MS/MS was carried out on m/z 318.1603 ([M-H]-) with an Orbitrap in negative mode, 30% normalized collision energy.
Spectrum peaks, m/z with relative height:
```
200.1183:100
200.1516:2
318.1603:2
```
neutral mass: 319.1685
precursor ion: C20H20N3O-
formula: C20H21N3O
rdbe: 12
groups: amide; benzene ring; piperidine; imidazole
smiles: O=C(Cc1ccccc1)N1CCC(c2nc3ccccc3[nH]2)CC1
